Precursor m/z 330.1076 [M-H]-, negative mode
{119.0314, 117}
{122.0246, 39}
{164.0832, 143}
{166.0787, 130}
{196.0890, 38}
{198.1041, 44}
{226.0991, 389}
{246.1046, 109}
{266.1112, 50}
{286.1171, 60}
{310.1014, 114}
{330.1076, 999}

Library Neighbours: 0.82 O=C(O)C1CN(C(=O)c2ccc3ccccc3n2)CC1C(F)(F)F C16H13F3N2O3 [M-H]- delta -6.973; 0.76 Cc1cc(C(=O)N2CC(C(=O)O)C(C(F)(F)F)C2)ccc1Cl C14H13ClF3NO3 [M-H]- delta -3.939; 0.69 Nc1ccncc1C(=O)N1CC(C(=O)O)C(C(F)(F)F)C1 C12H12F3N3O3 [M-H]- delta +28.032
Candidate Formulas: C14H16F3N3O3 (+1.5 ppm), C19H19ClFNO (+2.9 ppm), C19H22ClNS (-3.8 ppm), C9H19F2N5O4S (+6.9 ppm), C16H23ClFNOS (-7.3 ppm); 57 CHNOPSFCl formulas within 10 ppm
Formula: C14H16F3N3O3
Precursor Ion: C14H15F3N3O3-
Smiles: CN(C)c1ccc(C(=O)N2CC(C(=O)O)C(C(F)(F)F)C2)cn1
Instrument: Bruker timsTOF Pro 2
Collision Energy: 20 eV
Ccs: 176.7
